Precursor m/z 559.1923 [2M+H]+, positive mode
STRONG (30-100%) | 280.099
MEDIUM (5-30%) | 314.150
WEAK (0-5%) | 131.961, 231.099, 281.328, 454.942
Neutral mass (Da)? 279.0929
So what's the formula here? C14H17NO3S
Count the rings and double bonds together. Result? 7
MS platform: Bruker timsTOF Pro 2
Energy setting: 20 eV
CCS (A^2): 222.1
